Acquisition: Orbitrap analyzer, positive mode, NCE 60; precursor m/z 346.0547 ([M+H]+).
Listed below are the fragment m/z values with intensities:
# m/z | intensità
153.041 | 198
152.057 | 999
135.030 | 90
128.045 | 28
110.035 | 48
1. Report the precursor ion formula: C10H13N5O7P+
2. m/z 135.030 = C5H3N4O+
3. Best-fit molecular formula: C10H12N5O7P
4. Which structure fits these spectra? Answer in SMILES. NC1=NC(=O)C2N=CN(C3OC4COP(=O)(O)OC4C3O)C2=N1
